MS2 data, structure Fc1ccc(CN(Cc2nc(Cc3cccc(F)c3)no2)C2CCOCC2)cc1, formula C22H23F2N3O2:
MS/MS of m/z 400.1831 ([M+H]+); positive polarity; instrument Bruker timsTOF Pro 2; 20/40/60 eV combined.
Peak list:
High [over 30%]: 109.0450 [C7H6F+], 222.1296
Mid [5 to 30%]: 178.1032 [C11H13FN+]
Low [up to 5%]: 83.0288, 400.1837 [C22H24F2N3O2+]
